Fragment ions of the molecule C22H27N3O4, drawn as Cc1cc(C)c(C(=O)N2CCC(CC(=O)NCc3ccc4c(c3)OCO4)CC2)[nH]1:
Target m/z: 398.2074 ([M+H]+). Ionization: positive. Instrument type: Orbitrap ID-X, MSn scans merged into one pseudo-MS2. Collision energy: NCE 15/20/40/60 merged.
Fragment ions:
m/z: 51.0229; Int: 26 <C4H3+>
m/z: 77.0385; Int: 18 <C6H5+>
m/z: 79.0541; Int: 7 <C6H7+>
m/z: 82.0650; Int: 25 <C5H8N+>
m/z: 95.0490; Int: 8 <C6H7O+>
m/z: 105.0334; Int: 6 <C7H5O+>
m/z: 122.0601; Int: 7 <C7H8NO+>
m/z: 126.0912; Int: 54 <C7H12NO+>
m/z: 135.0440; Int: 100 <C8H7O2+>
m/z: 259.1440; Int: 5 <C15H19N2O2+>
m/z: 277.1546; Int: 77 <C15H21N2O3+>
m/z: 398.2076; Int: 5 <C22H28N3O4+>
